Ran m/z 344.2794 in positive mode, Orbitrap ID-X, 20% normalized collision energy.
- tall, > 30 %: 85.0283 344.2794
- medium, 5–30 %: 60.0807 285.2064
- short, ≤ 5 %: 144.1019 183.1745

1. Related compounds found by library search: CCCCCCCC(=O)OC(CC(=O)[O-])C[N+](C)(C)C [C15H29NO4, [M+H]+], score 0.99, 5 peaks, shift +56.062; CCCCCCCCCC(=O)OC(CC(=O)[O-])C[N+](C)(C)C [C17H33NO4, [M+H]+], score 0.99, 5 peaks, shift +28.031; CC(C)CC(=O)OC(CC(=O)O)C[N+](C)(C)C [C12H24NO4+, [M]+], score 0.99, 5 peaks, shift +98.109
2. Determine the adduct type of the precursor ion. [M]+
3. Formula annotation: C19H38NO4+
4. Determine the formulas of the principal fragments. 285.2064 C16H29O4+; 183.1745 C12H23O+; 85.0283 C4H5O2+; 60.0807 C3H10N+
5. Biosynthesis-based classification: Fatty acids > Fatty esters
6. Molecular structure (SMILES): CCCCCCCCCCCC(=O)OC(CC(=O)O)C[N+](C)(C)C
7. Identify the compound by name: Lauroylcarnitine
